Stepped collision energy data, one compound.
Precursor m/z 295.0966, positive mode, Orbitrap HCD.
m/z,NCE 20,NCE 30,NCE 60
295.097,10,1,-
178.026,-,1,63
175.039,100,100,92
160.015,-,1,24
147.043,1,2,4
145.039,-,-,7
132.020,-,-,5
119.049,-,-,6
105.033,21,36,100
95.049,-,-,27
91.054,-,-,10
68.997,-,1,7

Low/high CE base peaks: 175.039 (C10H7O3+) / 105.033 (C7H5O+).
Question: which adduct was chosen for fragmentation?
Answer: [M+H]+
Question: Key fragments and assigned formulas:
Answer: 175.039 C10H7O3+, 160.015 C9H4O3+, 105.033 C7H5O+
Question: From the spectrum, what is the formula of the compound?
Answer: C18H14O4
Question: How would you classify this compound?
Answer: Linear 1,3-diarylpropanoids
Question: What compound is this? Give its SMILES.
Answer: COc1c(C(=O)CC(=O)c2ccccc2)ccc2occc12
Question: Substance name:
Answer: Pongamol
Question: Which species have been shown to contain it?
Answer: Pongamia pinnata, Tephrosia purpurea, Tephrosia falciformis, Millettia sanagana and 3 more
